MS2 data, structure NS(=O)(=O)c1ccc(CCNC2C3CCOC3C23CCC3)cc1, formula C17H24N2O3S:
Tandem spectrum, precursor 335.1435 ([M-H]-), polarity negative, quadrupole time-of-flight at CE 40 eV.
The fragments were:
<m_z>169.020 335.142 170.027 265.102 307.115 237.068 182.030 78.974</m_z>
<y>100 80 74 37 10 10 9 7</y>
CCS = 186.0
